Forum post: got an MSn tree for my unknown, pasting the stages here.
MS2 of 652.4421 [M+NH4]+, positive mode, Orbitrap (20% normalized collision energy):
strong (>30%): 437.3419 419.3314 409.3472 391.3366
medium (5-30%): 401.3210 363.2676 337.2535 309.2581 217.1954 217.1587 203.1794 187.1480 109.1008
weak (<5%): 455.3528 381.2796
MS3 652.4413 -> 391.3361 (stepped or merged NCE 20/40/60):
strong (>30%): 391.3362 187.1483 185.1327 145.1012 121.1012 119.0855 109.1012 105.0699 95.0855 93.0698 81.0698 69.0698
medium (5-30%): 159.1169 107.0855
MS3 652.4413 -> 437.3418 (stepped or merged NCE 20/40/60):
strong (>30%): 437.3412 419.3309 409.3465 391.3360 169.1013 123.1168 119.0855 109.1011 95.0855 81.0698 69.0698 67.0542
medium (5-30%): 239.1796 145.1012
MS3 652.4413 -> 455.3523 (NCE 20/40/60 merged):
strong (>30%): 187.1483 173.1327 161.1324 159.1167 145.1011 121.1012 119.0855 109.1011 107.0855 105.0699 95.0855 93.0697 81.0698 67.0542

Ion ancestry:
C36H62NO9+ -(C7H19NO9)-> C29H43+
C36H62NO9+ -(C6H17NO7)-> C30H45O2+
C36H62NO9+ -(C6H15NO6)-> C30H47O3+
FORMULA	C36H58O9
CLASS	Steroids and steroid derivatives / Cucurbitacins
NAME	Momordicoside L
SMILES	CC(CC=CC(C)(C)O)C1CCC2(C)C3C(OC4OC(CO)C(O)C(O)C4O)C=C4C(CCC(O)C4(C)C)C3(C=O)CCC12C
MAIN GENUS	Momordica
